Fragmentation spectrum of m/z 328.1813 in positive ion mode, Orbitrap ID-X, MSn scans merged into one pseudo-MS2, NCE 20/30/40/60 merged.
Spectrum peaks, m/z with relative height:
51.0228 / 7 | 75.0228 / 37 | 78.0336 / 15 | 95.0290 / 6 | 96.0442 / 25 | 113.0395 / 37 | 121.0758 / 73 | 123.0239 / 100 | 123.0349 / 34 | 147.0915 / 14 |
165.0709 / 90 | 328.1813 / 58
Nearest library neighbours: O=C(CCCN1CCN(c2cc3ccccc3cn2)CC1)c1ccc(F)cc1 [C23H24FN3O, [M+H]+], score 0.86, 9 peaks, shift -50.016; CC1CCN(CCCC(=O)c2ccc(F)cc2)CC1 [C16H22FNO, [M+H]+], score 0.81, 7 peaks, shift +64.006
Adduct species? [M+H]+
Top-ranked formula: C19H22FN3O
Q: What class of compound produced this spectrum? Organooxygen compounds / Carbonyl compounds
Annotation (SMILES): O=C(CCCN1CCN(c2ccccn2)CC1)c1ccc(F)cc1
Compound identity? Azaperone
